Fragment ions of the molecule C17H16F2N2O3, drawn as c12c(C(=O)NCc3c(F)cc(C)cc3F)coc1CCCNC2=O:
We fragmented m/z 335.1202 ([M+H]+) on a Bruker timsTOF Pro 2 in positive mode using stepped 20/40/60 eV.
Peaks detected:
77.0390 4
101.0391 5
104.0500 3
141.0519 38
150.0195 8
160.0403 31
178.0511 100
335.1209 43
CCS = 176.6
